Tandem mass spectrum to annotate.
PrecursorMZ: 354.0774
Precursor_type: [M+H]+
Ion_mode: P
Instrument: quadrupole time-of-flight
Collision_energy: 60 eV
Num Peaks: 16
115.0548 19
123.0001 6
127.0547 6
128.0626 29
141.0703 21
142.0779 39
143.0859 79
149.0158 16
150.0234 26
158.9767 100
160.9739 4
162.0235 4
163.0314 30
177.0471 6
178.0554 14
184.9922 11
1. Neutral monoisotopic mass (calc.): 353.0698
2. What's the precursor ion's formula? C16H18Cl2N3O2+
3. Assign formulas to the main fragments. 163.0314 C10H8Cl+, 158.9767 C7H5Cl2+, 150.0234 C9H7Cl+, 143.0859 C11H11+, 142.0779 C11H10+, 141.0703 C11H9+, 128.0626 C10H8+, 115.0548 C9H7+
4. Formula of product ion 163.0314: C10H8Cl+
5. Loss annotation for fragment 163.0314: C6H10ClN3O2
6. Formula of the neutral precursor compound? C16H17Cl2N3O2
7. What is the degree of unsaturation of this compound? 9
8. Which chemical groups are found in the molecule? amide, benzene ring, piperidine, aryl chloride
9. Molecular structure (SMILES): Cc1nnc(CC(=O)N2CCC(c3c(Cl)cccc3Cl)CC2)o1
